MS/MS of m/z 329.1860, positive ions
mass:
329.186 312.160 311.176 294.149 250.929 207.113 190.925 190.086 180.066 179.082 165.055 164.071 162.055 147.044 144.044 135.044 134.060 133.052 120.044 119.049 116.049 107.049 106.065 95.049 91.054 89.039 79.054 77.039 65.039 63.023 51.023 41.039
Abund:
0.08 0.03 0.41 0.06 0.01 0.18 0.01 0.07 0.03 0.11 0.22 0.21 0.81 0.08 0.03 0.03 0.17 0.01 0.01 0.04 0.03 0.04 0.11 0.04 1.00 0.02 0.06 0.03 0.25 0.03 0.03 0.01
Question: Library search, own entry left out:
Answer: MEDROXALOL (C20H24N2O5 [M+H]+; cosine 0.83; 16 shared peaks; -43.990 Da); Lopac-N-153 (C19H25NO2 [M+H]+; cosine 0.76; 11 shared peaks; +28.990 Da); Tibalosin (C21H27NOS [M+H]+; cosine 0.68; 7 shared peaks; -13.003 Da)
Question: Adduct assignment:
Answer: [M+H]+
Question: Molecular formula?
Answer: C19H24N2O3
Question: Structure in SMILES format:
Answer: CC(CCc1ccccc1)NCC(O)c1ccc(O)c(C(N)=O)c1
Question: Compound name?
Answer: labetalol
Question: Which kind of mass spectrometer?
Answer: Orbitrap ID-X, MSn scans merged into one pseudo-MS2
Question: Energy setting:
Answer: NCE 15/20/40/60 merged
